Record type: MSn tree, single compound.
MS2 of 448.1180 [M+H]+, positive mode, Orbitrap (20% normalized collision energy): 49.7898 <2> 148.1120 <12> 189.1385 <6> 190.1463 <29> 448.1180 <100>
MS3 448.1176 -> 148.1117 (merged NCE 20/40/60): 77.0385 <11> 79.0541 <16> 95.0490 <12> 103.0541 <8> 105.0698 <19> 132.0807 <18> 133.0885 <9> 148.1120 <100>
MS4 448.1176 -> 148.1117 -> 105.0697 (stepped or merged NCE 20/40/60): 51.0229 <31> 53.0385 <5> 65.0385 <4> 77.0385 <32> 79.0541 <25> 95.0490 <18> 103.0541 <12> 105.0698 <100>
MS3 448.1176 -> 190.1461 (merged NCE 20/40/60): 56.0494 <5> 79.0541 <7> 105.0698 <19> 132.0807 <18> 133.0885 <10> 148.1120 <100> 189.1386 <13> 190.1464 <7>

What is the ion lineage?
C21H26N3O2S3+ -(C11H12N2O2S3)-> C10H14N+ -(C2H5N)-> C8H9+
C21H26N3O2S3+ -(C9H8NO2S3)-> C12H18N2+
{"formula": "C21H25N3O2S3", "smiles": "Cc1nc(-c2cc(S(=O)(=O)N3CCN(c4cccc(C)c4C)CC3)c(C)s2)cs1", "name": "1-(2,3-DIMETHYLPHENYL)-4-{[2-METHYL-5-(2-METHYL-1,3-THIAZOL-4-YL)THIOPHEN-3-YL]SULFONYL}PIPERAZINE"}
